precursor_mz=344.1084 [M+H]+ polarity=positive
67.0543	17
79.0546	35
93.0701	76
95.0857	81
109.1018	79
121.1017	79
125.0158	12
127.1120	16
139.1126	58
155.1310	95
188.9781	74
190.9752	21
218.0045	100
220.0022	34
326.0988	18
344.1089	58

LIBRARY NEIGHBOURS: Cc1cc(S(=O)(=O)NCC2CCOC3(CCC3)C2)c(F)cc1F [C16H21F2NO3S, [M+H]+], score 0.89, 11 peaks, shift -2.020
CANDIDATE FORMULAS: C16H22ClNO3S (+0.7 ppm), C15H14FN7S (-1.2 ppm), C14H21N3O3S2 (-3.8 ppm), C14H19ClFN5S (-6.6 ppm), C14H21ClF3NOS (+7.8 ppm); 77 CHNOPSFCl formulas within 10 ppm
FORMULA: C16H22ClNO3S
SMILES: c1cc(C)c(S(=O)(=O)NCC2CCOC3(CCC3)C2)cc1Cl
INSTRUMENT: Bruker timsTOF Pro 2
COLLISION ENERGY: 20 eV
CCS: 170.3
